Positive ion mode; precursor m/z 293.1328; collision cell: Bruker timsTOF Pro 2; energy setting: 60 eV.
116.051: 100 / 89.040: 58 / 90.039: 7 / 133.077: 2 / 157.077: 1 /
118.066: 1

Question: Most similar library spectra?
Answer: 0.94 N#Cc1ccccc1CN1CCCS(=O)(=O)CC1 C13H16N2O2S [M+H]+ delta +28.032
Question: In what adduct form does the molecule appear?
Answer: [M+H]+
Question: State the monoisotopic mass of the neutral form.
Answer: 292.1245
Question: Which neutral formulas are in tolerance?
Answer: C13H25O3PS (-2.3 ppm), C15H20N2O2S (+3.3 ppm), C7H16F4N6O2 (-5.4 ppm), C7H19ClF2N6O2 (+10.0 ppm); 31 CHNOPSFCl formulas within 10 ppm
Question: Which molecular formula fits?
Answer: C15H20N2O2S
Question: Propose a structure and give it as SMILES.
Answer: CCCN(Cc1ccccc1C#N)C1CCS(=O)(=O)C1
